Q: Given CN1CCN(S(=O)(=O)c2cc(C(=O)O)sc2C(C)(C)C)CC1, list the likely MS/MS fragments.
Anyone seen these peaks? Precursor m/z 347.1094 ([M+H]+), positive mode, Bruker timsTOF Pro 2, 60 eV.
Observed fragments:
- less abundant [5-30%]: 70.0663 [C4H8N+]	70.9945	72.0814 [C4H10N+]	84.0694 [C4H8N2+]	85.0113 [C4H5S+]	91.0547	93.0704	96.0816	110.9894 [C5H3OS+]	113.0052	121.0659	123.0307	124.0339 [C7H8S+]	138.0134 [C7H6OS+]	196.0411
- abundant [above 30% of base peak]: 97.0115	99.0925 [C5H11N2+]	100.1002 [C5H12N2+]	111.0267	141.0011
